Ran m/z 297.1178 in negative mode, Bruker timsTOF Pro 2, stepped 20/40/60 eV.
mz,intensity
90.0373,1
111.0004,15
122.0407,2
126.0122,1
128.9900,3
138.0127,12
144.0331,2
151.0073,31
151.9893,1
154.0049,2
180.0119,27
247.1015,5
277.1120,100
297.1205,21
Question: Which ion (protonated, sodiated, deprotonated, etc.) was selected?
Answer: [M-H]-
Question: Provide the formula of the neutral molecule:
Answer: C15H20ClFN2O
Question: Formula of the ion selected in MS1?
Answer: C15H19ClFN2O-
Question: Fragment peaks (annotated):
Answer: 277.1120 C15H18ClN2O-; 180.0119 C8H5ClN2O-; 151.0073 C7H4ClN2-
Question: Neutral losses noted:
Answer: FH (hydrogen fluoride) to 277.1120
Question: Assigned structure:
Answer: CC1CCC(NC(=O)CNc2ccc(Cl)cc2F)CC1
Question: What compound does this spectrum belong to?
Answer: 2-[(4-chloro-2-fluorophenyl)amino]-N-(4-methylcyclohexyl)acetamide
